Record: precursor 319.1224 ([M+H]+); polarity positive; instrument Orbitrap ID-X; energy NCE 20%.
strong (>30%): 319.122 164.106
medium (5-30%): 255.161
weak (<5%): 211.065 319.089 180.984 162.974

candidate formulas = C15H18N4O2S (+0.2 ppm), C11H23FO7S (+0.9 ppm), C15H15F5N2 (-1.3 ppm), C10H21F3N4S2 (-2.7 ppm), C12H16F6N2O (-4.9 ppm); 29 CHNOPSFCl formulas within 5 ppm
formula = C15H18N4O2S
precursor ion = C15H19N4O2S+
fragments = 211.065 C8H11N4OS+; 164.106 C8H12N4+
smiles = O=S(=O)(Cc1ccccc1)Nc1cnc(N2CCCC2)nc1
